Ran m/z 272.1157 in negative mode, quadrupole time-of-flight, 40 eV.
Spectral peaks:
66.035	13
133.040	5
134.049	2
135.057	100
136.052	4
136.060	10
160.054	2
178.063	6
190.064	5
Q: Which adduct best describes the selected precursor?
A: [M-H]-
Q: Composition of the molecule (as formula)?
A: C13H15N5O2
Q: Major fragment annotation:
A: 178.063 C8H8N3O2-; 135.057 C7H7N2O-; 66.035 C4H4N-
Q: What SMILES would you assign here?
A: O=C(NCCc1ncc[nH]1)c1cc(=O)[nH]c(C2CC2)n1
